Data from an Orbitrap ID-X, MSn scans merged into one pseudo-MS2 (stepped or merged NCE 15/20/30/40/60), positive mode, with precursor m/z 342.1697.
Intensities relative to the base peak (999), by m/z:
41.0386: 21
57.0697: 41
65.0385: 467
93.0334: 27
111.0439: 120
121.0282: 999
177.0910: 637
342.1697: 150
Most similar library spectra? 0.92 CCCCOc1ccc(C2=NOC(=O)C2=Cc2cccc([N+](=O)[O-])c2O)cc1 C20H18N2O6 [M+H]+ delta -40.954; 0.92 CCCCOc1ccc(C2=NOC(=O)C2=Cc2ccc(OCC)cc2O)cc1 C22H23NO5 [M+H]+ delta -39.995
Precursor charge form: [M+H]+
Formula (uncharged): C20H23NO4
Structure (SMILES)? CCCCOc1ccc(C(=O)NCC2COc3ccccc3O2)cc1
